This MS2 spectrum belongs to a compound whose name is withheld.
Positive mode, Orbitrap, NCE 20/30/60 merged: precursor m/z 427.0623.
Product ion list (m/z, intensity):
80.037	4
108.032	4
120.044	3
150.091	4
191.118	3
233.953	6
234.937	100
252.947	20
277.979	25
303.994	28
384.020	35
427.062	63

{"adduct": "[M+H]+", "formula": "C16H19IN4O2", "smiles": "COc1ccccc1N1CCN(C(=O)c2c(I)cnn2C)CC1", "name": "(4-iodo-1-methyl-1H-pyrazol-5-yl)[4-(2-methoxyphenyl)piperazin-1-yl]methanone"}
